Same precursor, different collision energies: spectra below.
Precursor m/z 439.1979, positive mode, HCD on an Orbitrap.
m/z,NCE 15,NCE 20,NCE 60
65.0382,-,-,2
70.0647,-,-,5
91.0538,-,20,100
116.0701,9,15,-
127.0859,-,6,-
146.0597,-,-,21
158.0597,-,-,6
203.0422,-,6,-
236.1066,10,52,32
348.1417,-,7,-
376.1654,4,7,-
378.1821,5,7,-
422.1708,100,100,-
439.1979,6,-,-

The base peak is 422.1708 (C23H24N3O5+) when the collision energy is low and 91.0538 (C7H7+) when it is high.
Identify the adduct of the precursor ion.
[M+H]+
Interpreted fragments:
422.1708 C23H24N3O5+; 236.1066 C16H14NO+; 146.0597 C9H8NO+; 116.0701 C5H10NO2+; 91.0538 C7H7+
Molecular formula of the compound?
C23H26N4O5
Ontology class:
Organic acids and derivatives > Carboxylic acids and derivatives > Amino acids, peptides, and analogues
Tentative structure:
c1(OCc2ccccc2)ccc2ccn(CC(=O)NC(CCCNC(N)=O)C(=O)O)c2c1
Compound:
EiM08-12174
